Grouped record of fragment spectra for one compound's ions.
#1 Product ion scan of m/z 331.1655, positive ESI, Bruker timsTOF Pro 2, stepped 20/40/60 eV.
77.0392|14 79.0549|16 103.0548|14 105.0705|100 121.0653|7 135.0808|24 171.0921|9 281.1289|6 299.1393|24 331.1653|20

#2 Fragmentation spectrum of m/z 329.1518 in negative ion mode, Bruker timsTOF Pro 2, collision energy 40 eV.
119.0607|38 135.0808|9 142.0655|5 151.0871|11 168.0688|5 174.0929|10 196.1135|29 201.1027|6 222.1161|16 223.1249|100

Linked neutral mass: 330.1582 from 331.1655 as [M+H]+; 330.1591 from 329.1518 as [M-H]-
{"formula": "C18H22N2O4", "fragments": "from the [M-H]- precursor, 223.1249 C15H15N2-; 151.0871 C8H11N2O-; 142.0655 C10H8N-; 135.0808 C9H11O-; 119.0607 C7H7N2-", "smiles": "COCc1cccc(Cn2cc(C3OCCCC3C(=O)O)cn2)c1"}
